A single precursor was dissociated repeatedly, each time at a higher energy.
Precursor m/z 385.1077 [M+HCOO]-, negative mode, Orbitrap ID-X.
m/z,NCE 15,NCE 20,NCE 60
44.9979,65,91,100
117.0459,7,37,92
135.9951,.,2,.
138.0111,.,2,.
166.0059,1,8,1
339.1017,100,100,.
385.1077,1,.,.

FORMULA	C18H17ClN4O
SMILES	c1cc(Cl)ccc1CNC(=O)N1CC(n2cnc3ccccc32)C1
